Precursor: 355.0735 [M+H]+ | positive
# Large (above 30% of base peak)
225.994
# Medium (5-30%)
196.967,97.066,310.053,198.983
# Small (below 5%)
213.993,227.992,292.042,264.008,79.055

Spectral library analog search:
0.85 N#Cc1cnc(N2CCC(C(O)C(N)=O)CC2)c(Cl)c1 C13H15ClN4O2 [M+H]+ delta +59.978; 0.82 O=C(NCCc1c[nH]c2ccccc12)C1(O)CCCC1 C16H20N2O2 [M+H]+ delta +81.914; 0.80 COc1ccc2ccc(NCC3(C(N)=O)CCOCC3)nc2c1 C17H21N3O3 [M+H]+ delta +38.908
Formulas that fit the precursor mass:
C17H17F2O2PS (+2.1 ppm), C15H16Cl2N4O2 (+3.4 ppm), C11H16F2N4O3S2 (+8.6 ppm), C16H10F4N2O3 (+9.8 ppm); 140 CHNOPSFCl formulas within 10 ppm
Formula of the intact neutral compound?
C15H16Cl2N4O2
Key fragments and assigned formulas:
310.053 C14H14Cl2N3O+; 225.994 C9H6Cl2N3+; 198.983 C8H5Cl2N2+; 196.967 C8H3Cl2N2+; 97.066 C6H9O+
Substructures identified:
amide, benzene ring, aryl chloride
Which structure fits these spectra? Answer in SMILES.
C1CC(CNc2cnc3cc(Cl)c(Cl)cc3n2)(C(N)=O)CCO1
Which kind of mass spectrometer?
Bruker timsTOF Pro 2
Collision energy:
40 eV
CCS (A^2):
180.5
